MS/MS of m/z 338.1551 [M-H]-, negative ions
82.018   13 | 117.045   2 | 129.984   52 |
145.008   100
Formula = C16H25N3O3S
Precursor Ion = C16H24N3O3S-
Smiles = O=C(CS(=O)(=O)c1nccn1C1CC1)NC1CCCCCCC1
Instrument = Bruker timsTOF Pro 2
Collision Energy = 60 eV
Ccs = 181.9
